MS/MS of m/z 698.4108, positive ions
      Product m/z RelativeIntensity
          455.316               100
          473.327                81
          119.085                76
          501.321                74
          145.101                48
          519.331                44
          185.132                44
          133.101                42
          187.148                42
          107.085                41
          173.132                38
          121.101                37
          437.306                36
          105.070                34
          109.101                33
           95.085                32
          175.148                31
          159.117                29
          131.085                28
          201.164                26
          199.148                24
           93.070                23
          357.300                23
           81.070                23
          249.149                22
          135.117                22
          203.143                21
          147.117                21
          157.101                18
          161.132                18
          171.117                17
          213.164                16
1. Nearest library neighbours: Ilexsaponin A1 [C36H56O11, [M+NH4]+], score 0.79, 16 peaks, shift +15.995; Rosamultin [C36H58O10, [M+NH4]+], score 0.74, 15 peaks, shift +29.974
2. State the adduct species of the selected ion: [M+NH4]+
3. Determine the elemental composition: C36H56O12
4. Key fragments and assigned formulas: 473.327 C29H45O5+; 455.316 C29H43O4+; 119.085 C9H11+
5. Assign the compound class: Prenol lipids / Triterpenoids
6. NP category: Terpenoids / Triterpenoids
7. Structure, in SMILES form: C1C(O)C(O)C(C)(C(=O)O)C2CCC3(C)C(CC=C4C5C(O)C(C)(C)CCC5(C(=O)OC5OC(CO)C(O)C(O)C5O)CCC43C)C12C
8. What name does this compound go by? Bartogenic acid 28-O-b-D-glucopyranosyl
9. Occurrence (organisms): Quercus robur, Barringtonia acutangula
10. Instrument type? Orbitrap ID-X
11. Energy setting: merged NCE 15/20/60
